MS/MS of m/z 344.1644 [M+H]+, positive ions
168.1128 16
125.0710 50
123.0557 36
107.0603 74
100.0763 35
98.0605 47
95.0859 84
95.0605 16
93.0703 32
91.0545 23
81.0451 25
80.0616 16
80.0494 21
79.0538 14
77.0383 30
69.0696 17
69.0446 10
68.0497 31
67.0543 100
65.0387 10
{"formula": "C15H25N3O4S", "fragments": "125.0710 C6H9N2O+; 107.0603 C6H7N2+; 98.0605 C5H8NO+; 95.0859 C7H11+; 67.0543 C5H7+", "rdbe": "5", "groups": "sulfonamide, morpholine, pyrazole", "name": "4-[(2-methyloxan-4-yl)methanesulfonyl]-2-[(1H-pyrazol-1-yl)methyl]morpholine", "smiles": "CC1CC(CS(=O)(=O)N2CCOC(Cn3cccn3)C2)CCO1", "instrument": "Bruker timsTOF Pro 2", "collision_energy": "60 eV", "ccs": "179.5"}
